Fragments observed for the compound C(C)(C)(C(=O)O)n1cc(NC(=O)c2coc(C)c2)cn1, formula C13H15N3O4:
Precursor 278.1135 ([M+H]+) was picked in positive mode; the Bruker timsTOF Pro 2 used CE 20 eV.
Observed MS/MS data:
INTENSE: [192.078 [C9H10N3O2+] 232.109 [C12H14N3O2+] 278.114 [C13H16N3O4+]]
MODERATE: [109.029 [C6H5O2+]]
